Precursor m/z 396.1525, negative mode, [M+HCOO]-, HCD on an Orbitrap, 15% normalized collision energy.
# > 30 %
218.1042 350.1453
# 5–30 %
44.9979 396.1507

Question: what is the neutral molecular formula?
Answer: C15H21N5O5
Question: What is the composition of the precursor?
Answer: C16H22N5O7-
Question: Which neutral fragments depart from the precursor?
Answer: CH2O2 (formic acid from the adduct) to 350.1453
Question: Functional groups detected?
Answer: alcohol; imidazole; pyrimidine
Question: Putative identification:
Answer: N-2-Hydroxycyclopentyladenosine
Question: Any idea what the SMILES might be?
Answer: OCC1OC(n2cnc3c(NC4CCCC4O)ncnc32)C(O)C1O
